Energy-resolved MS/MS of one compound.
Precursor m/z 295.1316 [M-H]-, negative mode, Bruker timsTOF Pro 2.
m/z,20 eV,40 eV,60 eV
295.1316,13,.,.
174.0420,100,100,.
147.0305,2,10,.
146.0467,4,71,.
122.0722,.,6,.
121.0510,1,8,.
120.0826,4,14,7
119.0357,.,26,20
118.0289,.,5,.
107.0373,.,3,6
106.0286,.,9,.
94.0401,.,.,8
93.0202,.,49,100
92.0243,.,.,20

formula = C15H16N6O
smiles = CCc1ccccc1NC(=O)CNc1nccn2cnnc12
